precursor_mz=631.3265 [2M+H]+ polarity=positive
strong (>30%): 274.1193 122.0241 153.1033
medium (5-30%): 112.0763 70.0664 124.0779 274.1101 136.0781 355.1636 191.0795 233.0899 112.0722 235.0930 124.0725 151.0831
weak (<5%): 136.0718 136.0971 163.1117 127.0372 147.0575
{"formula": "C17H21N3O3", "fragments": "153.1033 C8H13N2O+; 122.0241 C6H4NO2+; 112.0763 C6H10NO+", "diagnostic_ions": "70.0664 = pyrrolinium (proline/pyrrolidine immonium)", "smiles": "Cc1cc(C2CCCN2C(=O)c2ccc(OC(C)C)nc2)on1", "instrument": "Bruker timsTOF Pro 2", "collision_energy": "60 eV", "ccs": "245.4"}
